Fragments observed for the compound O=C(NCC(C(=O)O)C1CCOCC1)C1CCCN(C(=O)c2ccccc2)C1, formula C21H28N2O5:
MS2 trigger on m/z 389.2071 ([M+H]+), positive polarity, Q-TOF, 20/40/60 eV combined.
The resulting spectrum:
> 30 %: 105.034, 371.197, 389.208. 5–30 %: 77.039, 95.050, 139.076, 157.086, 188.107, 216.103. ≤ 5 %: 245.130, 267.171.
